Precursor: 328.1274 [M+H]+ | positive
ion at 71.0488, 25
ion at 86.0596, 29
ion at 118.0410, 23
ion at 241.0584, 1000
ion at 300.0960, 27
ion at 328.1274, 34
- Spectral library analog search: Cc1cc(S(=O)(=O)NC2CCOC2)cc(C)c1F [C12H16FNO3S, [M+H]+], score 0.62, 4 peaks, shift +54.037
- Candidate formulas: C10H19F6N3S (-0.8 ppm), C7H18ClF4N7O (+1.1 ppm), C15H16F3N3O2 (+2.0 ppm), C13H27ClNO2PS (+3.8 ppm); 29 CHNOPSFCl formulas within 5 ppm
- From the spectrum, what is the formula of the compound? C15H16F3N3O2
- Fragmentation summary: 241.0584 C11H8F3N2O+
- Molecular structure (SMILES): FC(F)(F)Cc1noc(-c2cccc(CNC3CCOC3)c2)n1
- MS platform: Orbitrap ID-X
- Which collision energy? NCE 30%
